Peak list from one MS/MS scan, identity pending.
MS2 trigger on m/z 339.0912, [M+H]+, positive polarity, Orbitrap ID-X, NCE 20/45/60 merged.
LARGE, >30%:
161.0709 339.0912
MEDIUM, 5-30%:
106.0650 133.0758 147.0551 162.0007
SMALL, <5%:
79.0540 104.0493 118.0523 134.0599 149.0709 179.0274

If [M+H]+ is correct, the neutral compound is 339.0912 - 1.0073 = 338.0839 Da.
Accurate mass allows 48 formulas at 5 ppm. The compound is C17H14N4O2S (+0.5 ppm, 13 rings plus double bonds).
Interpretation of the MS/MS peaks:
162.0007 C8H4NOS+, loss of C9H11N3O
161.0709 C9H9N2O+, loss of C8H6N2OS
149.0709 C8H9N2O+, loss of C9H6N2OS
147.0551 C8H7N2O+, loss of C9H8N2OS
133.0758 C8H9N2+, loss of C9H6N2O2S
Parts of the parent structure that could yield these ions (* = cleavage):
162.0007 *C(=O)c1ccc2ncsc2c1
161.0709 *Cc1ccc(-c2ccnn2C)o1
149.0709 *c1ccc(-c2ccnn2C)o1
147.0551 *c1ccc(-c2ccnn2C)o1
Hence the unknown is Cn1nccc1-c1ccc(CNC(=O)c2ccc3ncsc3c2)o1, corresponding to C17H14N4O2S.
